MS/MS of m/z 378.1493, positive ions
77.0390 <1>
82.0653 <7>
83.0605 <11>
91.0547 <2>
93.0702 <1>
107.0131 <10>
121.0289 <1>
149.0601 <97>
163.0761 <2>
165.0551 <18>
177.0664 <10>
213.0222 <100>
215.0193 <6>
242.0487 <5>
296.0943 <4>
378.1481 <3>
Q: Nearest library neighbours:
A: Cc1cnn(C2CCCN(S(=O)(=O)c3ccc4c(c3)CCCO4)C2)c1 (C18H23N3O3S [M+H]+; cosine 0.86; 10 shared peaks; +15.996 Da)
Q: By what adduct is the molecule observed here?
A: [M+H]+
Q: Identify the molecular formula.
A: C18H23N3O4S
Q: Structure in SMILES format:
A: Cc1cncn1C1CCN(S(=O)(=O)c2ccc3c(c2)OCCCO3)CC1
Q: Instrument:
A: Bruker timsTOF Pro 2
Q: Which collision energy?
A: 40 eV
Q: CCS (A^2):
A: 193.3
